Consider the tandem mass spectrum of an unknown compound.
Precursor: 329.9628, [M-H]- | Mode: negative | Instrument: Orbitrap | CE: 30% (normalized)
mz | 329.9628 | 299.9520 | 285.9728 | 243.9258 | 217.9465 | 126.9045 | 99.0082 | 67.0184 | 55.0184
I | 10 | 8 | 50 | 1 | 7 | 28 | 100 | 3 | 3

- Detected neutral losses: CO2 (carbon dioxide) to 285.9728
- Which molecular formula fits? C11H10INO3
- Identify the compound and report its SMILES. O=C(O)C1CC(=O)N(c2ccc(I)cc2)C1
- What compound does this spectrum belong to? 1-(4-iodophenyl)-5-oxopyrrolidine-3-carboxylic acid
